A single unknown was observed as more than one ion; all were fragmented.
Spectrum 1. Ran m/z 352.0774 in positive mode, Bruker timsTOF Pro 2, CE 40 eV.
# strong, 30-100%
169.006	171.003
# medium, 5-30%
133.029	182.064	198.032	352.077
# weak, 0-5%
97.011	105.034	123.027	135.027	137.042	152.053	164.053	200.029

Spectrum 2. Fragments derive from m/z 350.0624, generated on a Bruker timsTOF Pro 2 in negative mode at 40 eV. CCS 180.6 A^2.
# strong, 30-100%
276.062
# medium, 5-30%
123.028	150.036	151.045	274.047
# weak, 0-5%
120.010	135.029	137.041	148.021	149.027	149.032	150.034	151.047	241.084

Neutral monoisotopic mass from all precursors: 351.0701 from 352.0774 as [M+H]+; 351.0697 from 350.0624 as [M-H]-.
formula	C17H18ClNO3S
fragments	from the [M-H]- precursor, 276.062 C15H15ClNS-, 274.047 C15H13ClNS-, 135.029 C8H7S-, 123.028 C7H7S-
smiles	O=C(O)c1cccc(CN2CC(CO)C(c3ccsc3)C2)c1Cl
